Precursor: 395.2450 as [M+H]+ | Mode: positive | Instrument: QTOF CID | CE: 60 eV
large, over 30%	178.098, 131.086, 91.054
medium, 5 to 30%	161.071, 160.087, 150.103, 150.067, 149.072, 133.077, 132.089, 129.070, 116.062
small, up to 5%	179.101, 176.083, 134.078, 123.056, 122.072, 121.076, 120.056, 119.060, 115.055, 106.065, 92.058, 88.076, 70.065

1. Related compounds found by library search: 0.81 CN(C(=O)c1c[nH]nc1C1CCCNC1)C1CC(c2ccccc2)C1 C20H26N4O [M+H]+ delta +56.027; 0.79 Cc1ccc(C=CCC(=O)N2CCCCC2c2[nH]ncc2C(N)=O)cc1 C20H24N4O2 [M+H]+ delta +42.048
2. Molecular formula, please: C23H30N4O2
3. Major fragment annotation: 178.098 C9H12N3O+; 161.071 C9H9N2O+; 150.067 C7H8N3O+; 149.072 C8H9N2O+; 133.077 C8H9N2+; 131.086 C10H11+; 116.062 C9H8+; 91.054 C7H7+
4. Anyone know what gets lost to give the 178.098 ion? C14H19NO
5. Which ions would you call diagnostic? 91.054 = benzyl/tropylium
6. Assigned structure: O=C(c1c[nH]nc1C1CCCN(C2CCCc3ccccc32)C1)N1CCOCC1
7. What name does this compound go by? 4-{3-[1-(1,2,3,4-tetrahydronaphthalen-1-yl)piperidin-3-yl]-1H-pyrazole-4-carbonyl}morpholine
